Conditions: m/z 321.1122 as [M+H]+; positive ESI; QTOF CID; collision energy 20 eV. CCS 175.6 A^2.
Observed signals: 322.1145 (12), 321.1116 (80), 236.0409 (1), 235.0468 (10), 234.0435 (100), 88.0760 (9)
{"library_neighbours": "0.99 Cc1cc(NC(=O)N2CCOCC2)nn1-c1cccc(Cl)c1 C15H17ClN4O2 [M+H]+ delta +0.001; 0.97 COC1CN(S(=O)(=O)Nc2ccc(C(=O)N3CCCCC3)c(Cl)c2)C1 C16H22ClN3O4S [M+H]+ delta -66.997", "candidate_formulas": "C15H19F3O2S (-2.7 ppm), C15H17ClN4O2 (+2.9 ppm), C21H12N4 (-4.0 ppm); 69 CHNOPSFCl formulas within 10 ppm", "formula": "C15H17ClN4O2", "precursor_ion": "C15H18ClN4O2+", "fragments": "234.0435 C11H9ClN3O+, 88.0760 C4H10NO+", "rdbe": "9", "groups": "urea; benzene ring; morpholine; pyrazole; aryl chloride", "smiles": "C1COCCN1C(=O)Nc1cc(C)n(-c2ccccc2Cl)n1", "name": "N-[1-(2-chlorophenyl)-5-methyl-1H-pyrazol-3-yl]morpholine-4-carboxamide"}
